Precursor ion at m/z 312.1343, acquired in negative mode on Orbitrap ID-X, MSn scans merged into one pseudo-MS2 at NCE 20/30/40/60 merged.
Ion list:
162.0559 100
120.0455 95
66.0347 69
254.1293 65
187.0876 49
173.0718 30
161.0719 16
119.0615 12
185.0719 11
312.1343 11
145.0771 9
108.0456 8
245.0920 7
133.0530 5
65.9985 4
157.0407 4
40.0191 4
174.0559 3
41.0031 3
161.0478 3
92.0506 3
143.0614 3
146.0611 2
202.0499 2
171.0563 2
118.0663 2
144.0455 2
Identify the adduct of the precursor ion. [M-H]-. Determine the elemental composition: C17H19N3O3. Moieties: amide; lactam; benzene ring. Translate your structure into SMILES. O=C(COc1ccc2c(c1)NC(=O)CC2)NCCn1cccc1.
